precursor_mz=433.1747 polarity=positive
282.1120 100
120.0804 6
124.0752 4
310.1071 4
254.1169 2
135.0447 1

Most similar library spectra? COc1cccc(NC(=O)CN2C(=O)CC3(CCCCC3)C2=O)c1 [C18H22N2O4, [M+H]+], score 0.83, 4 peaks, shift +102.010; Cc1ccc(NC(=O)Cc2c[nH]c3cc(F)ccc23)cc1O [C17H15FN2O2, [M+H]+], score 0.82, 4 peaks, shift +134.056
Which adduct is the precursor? [M+H]+
Which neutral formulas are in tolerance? C20H24F4N2O4 (+0.5 ppm), C12H29ClN8O5S (+0.9 ppm), C25H24N2O5 (-2.5 ppm); 98 CHNOPSFCl formulas within 5 ppm
What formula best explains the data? C25H24N2O5
What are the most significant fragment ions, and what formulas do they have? 310.1071 C18H16NO4+; 282.1120 C17H16NO3+; 124.0752 C7H10NO+; 120.0804 C8H10N+
Characteristic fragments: 120.0804 = phenylalanine immonium
Degree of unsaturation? 15
Propose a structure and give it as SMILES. COc1cccc(NC(=O)C(Cc2ccccc2)NC(=O)C2COc3ccccc3O2)c1
Identify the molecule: EiM08-08788
Which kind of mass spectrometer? Orbitrap ID-X
Energy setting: 20% (normalized)
